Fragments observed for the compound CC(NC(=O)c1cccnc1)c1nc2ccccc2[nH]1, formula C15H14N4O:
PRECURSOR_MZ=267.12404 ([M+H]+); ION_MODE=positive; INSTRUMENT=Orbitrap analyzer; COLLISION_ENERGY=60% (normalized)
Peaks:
strong (>30%): 145.07572 92.04917
medium (5-30%): 119.06005 106.02843 78.03350
weak (<5%): 65.03834
